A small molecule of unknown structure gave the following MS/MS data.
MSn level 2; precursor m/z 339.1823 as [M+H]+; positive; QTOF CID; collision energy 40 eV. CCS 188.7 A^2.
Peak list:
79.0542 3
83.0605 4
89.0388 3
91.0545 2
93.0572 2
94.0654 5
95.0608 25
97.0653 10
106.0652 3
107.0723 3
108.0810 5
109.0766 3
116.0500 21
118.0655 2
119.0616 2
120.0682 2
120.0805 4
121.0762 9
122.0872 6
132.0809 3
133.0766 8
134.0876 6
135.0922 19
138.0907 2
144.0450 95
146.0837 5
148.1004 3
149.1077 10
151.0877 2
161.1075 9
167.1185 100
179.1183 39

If [M+H]+ is correct, the neutral compound is 339.1823 - 1.0073 = 338.1750 Da.
Got 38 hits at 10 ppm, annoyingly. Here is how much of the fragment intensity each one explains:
C16H23FN4O3 -1.2 ppm, 97%
C19H22N4O2 +2.2 ppm, 97%
C16H26N4O2S -7.8 ppm, 100%
Rather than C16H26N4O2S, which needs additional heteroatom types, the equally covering C19H22N4O2 is selected (+2.2 ppm, RDBE 11).
Identify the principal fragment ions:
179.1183 C10H15N2O+, loss of C9H8N2O
167.1185 C9H15N2O+, loss of C10H8N2O
149.1077 C9H13N2+, loss of C10H10N2O2
144.0450 C9H6NO+, loss of C10H17N3O
135.0922 C8H11N2+, loss of C11H12N2O2
121.0762 C7H9N2+, loss of C12H14N2O2
116.0500 C8H6N+, loss of C11H17N3O2
97.0653 C6H9O+, loss of C13H14N4O
95.0608 C5H7N2+, loss of C14H16N2O2
Match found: C19H22N4O2 / Cc1cc(C#N)ccc1C(=O)NCC1CCCOC1c1ccnn1C
